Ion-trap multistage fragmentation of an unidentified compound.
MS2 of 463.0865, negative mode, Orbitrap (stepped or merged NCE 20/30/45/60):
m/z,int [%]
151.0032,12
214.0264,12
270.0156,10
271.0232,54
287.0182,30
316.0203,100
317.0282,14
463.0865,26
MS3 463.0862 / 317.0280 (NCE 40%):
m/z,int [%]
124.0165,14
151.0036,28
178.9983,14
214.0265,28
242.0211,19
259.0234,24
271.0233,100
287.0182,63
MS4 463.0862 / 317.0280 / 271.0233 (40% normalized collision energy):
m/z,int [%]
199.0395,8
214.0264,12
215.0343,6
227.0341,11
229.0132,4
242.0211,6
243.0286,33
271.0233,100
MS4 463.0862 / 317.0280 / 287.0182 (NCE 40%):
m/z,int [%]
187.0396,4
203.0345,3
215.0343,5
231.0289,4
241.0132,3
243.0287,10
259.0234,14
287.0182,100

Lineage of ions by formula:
C21H19O12-, minus C6H10O4 gives C15H9O8-, minus CH2O2 gives C14H7O6-
C21H19O12-, minus C6H10O4 gives C15H9O8-, minus CH2O gives C14H7O7-
{"adduct": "[M-H]-", "formula": "C21H20O12", "class": "Flavonoid glycosides", "name": "Myricitrin", "smiles": "CC1OC(Oc2c(-c3cc(O)c(O)c(O)c3)oc3cc(O)cc(O)c3c2=O)C(O)C(O)C1O"}
